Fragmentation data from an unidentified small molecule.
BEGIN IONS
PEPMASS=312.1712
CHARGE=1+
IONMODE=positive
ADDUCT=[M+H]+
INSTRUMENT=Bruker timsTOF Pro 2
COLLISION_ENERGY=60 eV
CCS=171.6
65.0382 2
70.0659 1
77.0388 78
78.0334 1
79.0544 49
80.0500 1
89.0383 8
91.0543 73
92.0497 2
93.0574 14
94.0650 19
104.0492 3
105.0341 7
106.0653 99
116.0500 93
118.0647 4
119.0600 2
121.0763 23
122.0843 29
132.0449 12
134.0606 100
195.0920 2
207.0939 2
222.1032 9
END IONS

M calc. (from [M+H]+): 312.1712 - 1.0073 = 311.1639 Da
Formula: C18H21N3O2, +1.8 ppm, RDBE 10 (one of 26 candidates at 10 ppm).
Peak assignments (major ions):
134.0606 C8H8NO+, loss of C10H14N2O
122.0843 C7H10N2+, loss of C11H12NO2
116.0500 C8H6N+, loss of C10H16N2O2
106.0653 C7H8N+, loss of C11H14N2O2
91.0543 C7H7+, loss of C11H15N3O2
79.0544 C6H7+, loss of C12H15N3O2
77.0388 C6H5+, loss of C12H17N3O2; phenyl
Give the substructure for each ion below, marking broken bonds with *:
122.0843 *NCc1ccncc1C
106.0653 *Cc1ccncc1C
79.0544 *c1ccccc1*
77.0388 *c1ccccc1*
Confirmed: CCC(=O)N(C)c1ccccc1C(=O)NCc1ccncc1C (C18H21N3O2).
